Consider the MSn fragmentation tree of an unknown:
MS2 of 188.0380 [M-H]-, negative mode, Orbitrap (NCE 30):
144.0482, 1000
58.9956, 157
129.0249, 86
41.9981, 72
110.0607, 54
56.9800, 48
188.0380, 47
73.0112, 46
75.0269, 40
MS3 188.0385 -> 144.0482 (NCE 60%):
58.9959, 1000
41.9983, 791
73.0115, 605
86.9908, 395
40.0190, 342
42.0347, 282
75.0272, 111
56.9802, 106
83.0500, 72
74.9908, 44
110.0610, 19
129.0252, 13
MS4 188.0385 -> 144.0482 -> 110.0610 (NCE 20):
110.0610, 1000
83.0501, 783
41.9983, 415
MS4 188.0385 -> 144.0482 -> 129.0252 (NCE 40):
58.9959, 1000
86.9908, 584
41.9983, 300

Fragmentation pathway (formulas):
C7H10NO3S- -(CO2)-> C6H10NOS- -(H2S)-> C6H8NO-
C7H10NO3S- -(CO2)-> C6H10NOS- -(CH3)-> C5H7NOS-
formula	C7H11NO3S
smiles	CC1(C)SCC(C(=O)O)NC1=O
